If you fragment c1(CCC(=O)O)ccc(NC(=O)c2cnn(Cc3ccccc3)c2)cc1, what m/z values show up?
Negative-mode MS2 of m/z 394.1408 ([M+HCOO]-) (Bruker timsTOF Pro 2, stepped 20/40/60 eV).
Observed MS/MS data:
mz <- c(106.0024, 120.0323, 134.0091, 163.0486, 210.0922, 227.1184, 235.0875, 237.1030, 255.1496, 262.1238, 282.1036, 290.1294, 310.1354, 322.1173, 330.1424, 350.1492)
int <- c(5, 7, 6, 51, 4, 9, 51, 28, 31, 3, 3, 11, 7, 95, 80, 100)
label <- c(NA, NA, NA, NA, NA, NA, NA, NA, NA, NA, NA, "C18H16N3O-", NA, NA, NA, "C20H20N3O3-")
